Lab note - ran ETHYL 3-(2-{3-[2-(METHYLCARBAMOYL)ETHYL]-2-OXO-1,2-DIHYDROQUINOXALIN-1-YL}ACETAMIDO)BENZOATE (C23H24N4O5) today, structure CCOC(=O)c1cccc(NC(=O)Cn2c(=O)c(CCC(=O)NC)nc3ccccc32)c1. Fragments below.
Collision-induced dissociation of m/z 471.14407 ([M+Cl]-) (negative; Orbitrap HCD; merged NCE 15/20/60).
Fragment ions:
    164.07193=3 C9H10NO2-
    172.06451=19
    187.08801=100 C11H11N2O-
    199.05158=3 C11H7N2O2-
    212.08327=3 C12H10N3O-
    213.06720=3 C12H9N2O2-
    222.07615=6
    230.09393=4 C12H12N3O2-
    244.10819=13 C13H14N3O2-
    435.16707=47 C23H23N4O5-
